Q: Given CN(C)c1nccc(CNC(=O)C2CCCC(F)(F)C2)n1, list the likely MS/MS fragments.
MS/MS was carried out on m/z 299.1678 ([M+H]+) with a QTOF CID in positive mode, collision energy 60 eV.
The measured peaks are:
- MID, 5 to 30%: 82.052,108.056,109.064,124.087,136.088,151.098
- HIGH, over 30%: 77.039,79.054,81.045,99.061,137.083,152.106
